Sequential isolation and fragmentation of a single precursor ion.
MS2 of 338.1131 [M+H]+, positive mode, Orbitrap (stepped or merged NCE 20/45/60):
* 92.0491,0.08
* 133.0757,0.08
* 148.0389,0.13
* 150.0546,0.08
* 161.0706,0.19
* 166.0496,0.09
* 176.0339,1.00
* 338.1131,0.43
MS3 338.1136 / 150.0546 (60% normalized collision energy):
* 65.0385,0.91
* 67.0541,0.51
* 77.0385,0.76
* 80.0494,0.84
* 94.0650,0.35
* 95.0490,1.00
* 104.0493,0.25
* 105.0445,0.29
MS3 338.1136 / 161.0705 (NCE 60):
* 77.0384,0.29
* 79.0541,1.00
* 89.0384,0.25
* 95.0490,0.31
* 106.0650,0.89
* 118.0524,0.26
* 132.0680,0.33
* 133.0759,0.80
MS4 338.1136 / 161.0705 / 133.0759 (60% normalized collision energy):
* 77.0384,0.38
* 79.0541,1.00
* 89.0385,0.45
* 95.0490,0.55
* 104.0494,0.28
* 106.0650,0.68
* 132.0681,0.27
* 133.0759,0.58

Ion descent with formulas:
C18H16N3O4+, minus C10H8N2O2 gives C8H8NO2+
C18H16N3O4+, minus C9H7NO3 gives C9H9N2O+, minus CO gives C8H9N2+
formula: C18H15N3O4
smiles: c1cc2c(cc1C(=O)Nc1ccc3c(c1)CCC(=O)N3)OCC(=O)N2
